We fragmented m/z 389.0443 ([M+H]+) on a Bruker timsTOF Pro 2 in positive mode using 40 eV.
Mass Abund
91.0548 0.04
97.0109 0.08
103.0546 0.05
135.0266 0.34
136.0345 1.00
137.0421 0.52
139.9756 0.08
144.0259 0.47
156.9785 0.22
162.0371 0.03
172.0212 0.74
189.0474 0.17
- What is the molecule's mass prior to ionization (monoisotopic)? 388.0363
- Assign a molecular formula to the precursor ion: C15H15F2N2O4S2+
- Annotate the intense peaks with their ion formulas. 189.0474 C7H7F2N2O2+, 162.0371 C9H8NS+, 144.0259 C6H4F2NO+, 137.0421 C8H9S+, 136.0345 C8H8S+, 135.0266 C8H7S+, 97.0109 C5H5S+
- m/z 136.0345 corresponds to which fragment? C8H8S+
- Precursor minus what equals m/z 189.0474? C8H8O2S2
- Chemical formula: C15H14F2N2O4S2
- What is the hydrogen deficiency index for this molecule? 9
- Which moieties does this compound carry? amide; pyridine; thiophene
- Give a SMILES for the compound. CC1CC(NC(=O)c2ccc(OC(F)F)cn2)c2ccsc2S1(=O)=O
